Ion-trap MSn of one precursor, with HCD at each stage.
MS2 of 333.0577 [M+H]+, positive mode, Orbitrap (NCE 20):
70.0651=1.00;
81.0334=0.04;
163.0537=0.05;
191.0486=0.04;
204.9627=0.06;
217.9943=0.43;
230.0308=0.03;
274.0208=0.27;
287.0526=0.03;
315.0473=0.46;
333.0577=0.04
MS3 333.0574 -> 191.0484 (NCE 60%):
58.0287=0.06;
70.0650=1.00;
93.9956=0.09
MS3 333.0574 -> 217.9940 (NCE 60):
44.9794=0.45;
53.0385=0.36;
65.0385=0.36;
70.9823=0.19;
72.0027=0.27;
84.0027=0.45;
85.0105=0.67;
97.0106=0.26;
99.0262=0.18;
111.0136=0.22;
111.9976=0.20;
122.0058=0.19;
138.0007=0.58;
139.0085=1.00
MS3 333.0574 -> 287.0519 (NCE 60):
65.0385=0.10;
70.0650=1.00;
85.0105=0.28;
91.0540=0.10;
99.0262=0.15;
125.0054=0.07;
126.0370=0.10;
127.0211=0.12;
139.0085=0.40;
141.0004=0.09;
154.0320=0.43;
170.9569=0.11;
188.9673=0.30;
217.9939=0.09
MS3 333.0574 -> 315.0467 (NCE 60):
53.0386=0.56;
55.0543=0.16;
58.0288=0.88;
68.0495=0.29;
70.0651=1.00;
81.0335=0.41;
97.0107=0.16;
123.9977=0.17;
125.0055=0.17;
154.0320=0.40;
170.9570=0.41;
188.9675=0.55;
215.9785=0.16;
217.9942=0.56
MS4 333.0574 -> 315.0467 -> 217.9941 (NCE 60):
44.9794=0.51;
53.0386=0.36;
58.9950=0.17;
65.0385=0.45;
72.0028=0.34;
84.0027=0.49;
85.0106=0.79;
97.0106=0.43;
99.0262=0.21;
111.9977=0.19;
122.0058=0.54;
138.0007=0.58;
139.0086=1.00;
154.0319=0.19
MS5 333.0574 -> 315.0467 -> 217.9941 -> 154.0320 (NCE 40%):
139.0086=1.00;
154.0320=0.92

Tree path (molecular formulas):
C12H17N2O5S2+ -(C6H6O2S)-> C6H11N2O3S+
C12H17N2O5S2+ -(C5H9NO2)-> C7H8NO3S2+
C12H17N2O5S2+ -(CH2O2)-> C11H15N2O3S2+
C12H17N2O5S2+ -(H2O)-> C12H15N2O4S2+ -(C5H7NO)-> C7H8NO3S2+
{"formula": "C12H16N2O5S2", "smiles": "CNC(=O)C1CCCN1S(=O)(=O)c1c(C)csc1C(=O)O"}
